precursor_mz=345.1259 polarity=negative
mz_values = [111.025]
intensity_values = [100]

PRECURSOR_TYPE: [M-H]-
Empirical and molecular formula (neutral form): C18H19FN2O4
Molecular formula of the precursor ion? C18H18FN2O4-
Assigned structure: O=C(NCCOc1ccc(F)cc1)C1CC(=O)N(Cc2ccco2)C1
MS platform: Bruker timsTOF Pro 2
CE: 20/40/60 eV combined
CCS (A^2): 196.0
